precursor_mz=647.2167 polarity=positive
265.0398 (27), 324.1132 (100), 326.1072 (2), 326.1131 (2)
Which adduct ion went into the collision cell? [2M+H]+
Neutral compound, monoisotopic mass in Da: 323.1052
Which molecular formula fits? C13H17N5O3S
Instrument: Bruker timsTOF Pro 2
Collision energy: 20 eV
Collision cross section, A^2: 238.3
